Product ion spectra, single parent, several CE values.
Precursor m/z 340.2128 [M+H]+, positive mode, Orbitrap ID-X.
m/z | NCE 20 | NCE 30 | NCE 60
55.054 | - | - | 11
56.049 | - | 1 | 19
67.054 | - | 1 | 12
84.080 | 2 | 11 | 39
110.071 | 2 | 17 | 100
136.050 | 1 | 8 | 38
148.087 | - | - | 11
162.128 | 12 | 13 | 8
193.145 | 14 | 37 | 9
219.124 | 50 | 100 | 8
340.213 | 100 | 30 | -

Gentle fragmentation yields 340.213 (C19H26N5O+) as the main ion, while stronger fragmentation makes 110.071 (C5H8N3+) the main ion.
FRAGMENTS	219.124 C11H15N4O+, 193.145 C10H17N4+, 148.087 C8H10N3+, 110.071 C5H8N3+, 84.080 C5H10N+, 67.054 C5H7+, 56.049 C3H6N+, 55.054 C4H7+
FORMULA	C19H25N5O
SMILES	Cc1cc(NC2CCN(C(=O)Nc3ccc(C)c(C)c3)CC2)ncn1
